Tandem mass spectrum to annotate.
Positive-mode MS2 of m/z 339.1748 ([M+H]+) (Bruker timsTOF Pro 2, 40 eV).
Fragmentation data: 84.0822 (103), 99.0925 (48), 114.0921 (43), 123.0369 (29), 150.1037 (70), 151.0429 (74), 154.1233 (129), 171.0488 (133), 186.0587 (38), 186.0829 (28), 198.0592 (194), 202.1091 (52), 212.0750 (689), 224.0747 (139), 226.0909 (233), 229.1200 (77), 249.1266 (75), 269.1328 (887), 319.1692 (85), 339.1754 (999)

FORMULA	C15H20F2N6O
SMILES	C(=O)(C(C)C)N1CCCN(c2ccc3nnc(C(F)F)n3n2)CC1
